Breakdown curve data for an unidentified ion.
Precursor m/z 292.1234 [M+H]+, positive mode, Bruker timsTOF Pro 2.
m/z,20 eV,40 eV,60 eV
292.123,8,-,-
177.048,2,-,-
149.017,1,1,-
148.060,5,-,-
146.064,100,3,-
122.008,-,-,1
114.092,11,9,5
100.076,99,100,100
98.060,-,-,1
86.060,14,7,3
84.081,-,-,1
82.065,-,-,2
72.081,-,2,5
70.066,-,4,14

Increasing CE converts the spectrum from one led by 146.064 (C6H12NOS+) to one led by 100.076 (C5H10NO+).
{"fragments": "146.064 C6H12NOS+; 114.092 C6H12NO+; 100.076 C5H10NO+; 86.060 C4H8NO+; 70.066 C4H8N+", "formula": "C13H17N5OS", "smiles": "c1ccc(-n2nnnc2SCCN2CCOCC2)cc1", "name": "4-{2-[(1-phenyl-1H-1,2,3,4-tetrazol-5-yl)sulfanyl]ethyl}morpholine"}
